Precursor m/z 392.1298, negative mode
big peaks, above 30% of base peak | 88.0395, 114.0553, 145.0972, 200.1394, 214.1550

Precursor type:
[M-H]-
Neutral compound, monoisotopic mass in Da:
393.1383
Anyone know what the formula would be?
C14H23N3O10
Assign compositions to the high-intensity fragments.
145.0972 C6H13N2O2-; 114.0553 C5H8NO2-; 88.0395 C3H6NO2-
Q: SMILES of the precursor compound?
O=C(O)CN(CCN(CC(=O)O)CC(=O)O)CCN(CC(=O)O)CC(=O)O
What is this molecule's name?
Pentetic acid
MS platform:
Orbitrap ID-X
Collision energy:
45% (normalized)
